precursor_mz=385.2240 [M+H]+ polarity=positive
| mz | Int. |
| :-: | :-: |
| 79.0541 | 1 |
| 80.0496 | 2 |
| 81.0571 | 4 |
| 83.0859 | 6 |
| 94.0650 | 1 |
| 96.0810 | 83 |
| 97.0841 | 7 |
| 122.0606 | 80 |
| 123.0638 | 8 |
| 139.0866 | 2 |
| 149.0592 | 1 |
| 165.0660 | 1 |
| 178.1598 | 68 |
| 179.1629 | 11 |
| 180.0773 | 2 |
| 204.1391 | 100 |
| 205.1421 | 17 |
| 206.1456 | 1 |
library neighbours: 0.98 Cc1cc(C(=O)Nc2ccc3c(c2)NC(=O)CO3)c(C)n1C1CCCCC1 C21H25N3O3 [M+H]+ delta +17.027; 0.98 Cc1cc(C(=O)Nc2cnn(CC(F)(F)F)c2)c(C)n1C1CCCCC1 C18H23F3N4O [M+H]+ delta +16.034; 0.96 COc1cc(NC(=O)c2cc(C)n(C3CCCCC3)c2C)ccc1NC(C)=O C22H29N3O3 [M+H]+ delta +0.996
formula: C21H28N4O3
fragments: 204.1391 C13H18NO+; 122.0606 C7H8NO+; 96.0810 C6H10N+
smiles: COc1ccc(NC(=O)c2cc(C)n(C3CCCCC3)c2C)cc1NC(N)=O
instrument: Bruker timsTOF Pro 2
collision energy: 40 eV
ccs: 205.0
